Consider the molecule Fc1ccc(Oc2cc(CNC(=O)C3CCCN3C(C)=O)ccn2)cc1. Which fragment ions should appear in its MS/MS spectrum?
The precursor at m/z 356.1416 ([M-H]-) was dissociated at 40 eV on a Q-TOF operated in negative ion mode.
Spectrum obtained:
93.045|2% (C5H5N2-)
111.026|57% (C6H4FO-)
123.056|4% (C6H7N2O-)
186.036|5% (C11H5FNO-)
188.051|100% (C11H7FNO-)
200.052|4% (C12H7FNO-)
202.067|11% (C12H9FNO-)
215.061|2% (C15H7N2-)
217.078|43% (C12H10FN2O-)
220.109|9% (C11H14N3O2-)
243.059|2% (C13H8FN2O2-)
286.099|2% (C18H12N3O-)
286.103|3%
314.131|86% (C17H17FN3O2-)
